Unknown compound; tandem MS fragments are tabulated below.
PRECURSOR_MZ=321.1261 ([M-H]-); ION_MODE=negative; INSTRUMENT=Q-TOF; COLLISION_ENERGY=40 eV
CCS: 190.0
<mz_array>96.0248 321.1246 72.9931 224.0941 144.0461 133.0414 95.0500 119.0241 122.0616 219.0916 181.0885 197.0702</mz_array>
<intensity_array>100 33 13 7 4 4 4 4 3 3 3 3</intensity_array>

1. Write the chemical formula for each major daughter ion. 224.0941 C11H14NO4-, 119.0241 C6H3N2O-, 96.0248 C5H3FN-, 95.0500 C6H7O-, 72.9931 C2HO3-
2. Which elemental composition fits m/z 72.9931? C2HO3-
3. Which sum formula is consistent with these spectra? C16H19FN2O4
4. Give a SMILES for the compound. O=C(O)C1CCC(C2CCN(C(=O)c3ccncc3F)CC2)O1
